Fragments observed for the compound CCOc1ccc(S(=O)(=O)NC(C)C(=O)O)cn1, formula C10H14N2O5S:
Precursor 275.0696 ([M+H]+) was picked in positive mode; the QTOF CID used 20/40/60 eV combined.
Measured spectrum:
- big peaks, above 30% of base peak: 95.0367; 247.0389; 201.0335; 275.0701
- mid-size peaks, 5-30%: 77.0256; 160.0067; 157.9909; 94.0289
